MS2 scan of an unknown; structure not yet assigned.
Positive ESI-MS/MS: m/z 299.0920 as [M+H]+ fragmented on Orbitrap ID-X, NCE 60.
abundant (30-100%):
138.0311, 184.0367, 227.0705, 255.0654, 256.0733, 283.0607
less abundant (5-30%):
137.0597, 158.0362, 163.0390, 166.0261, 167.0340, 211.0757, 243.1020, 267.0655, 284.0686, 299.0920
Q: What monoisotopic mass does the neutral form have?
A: 298.0841
Q: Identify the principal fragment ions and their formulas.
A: 284.0686 C16H12O5+, 283.0607 C16H11O5+, 256.0733 C15H12O4+, 255.0654 C15H11O4+, 227.0705 C14H11O3+
Q: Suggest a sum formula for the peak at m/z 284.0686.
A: C16H12O5+
Q: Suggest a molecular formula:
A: C17H14O5
Q: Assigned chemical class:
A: Isoflavonoids
Q: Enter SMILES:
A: COc1ccc(-c2coc3cc(OC)cc(O)c3c2=O)cc1
